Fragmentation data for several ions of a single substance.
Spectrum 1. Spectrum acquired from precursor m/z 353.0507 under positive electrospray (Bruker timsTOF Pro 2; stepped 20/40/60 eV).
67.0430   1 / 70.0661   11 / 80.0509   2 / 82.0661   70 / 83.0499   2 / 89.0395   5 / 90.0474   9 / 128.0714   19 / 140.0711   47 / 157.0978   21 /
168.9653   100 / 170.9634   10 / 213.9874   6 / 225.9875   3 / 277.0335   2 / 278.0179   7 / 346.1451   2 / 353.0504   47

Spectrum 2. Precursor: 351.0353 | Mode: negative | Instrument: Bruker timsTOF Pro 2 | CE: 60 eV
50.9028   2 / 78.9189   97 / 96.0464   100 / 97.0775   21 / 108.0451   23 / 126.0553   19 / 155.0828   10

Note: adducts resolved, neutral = 352.0434 from 353.0507 as [M+H]+; 352.0426 from 351.0353 as [M-H]-.
1. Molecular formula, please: C15H17BrN2O3
2. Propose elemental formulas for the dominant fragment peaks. from the [M-H]- precursor, 126.0553 C6H8NO2-; 108.0451 C6H6NO-; 97.0775 C5H9N2-; 96.0464 C5H6NO-; 78.9189 Br-
3. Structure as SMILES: O=C1COC2(CCN(C(=O)Cc3ccccc3Br)CC2)N1
